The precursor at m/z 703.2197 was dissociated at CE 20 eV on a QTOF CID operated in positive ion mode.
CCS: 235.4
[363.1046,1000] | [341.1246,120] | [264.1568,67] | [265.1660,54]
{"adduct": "[2M+Na]+", "formula": "C15H15F3N4O2"}
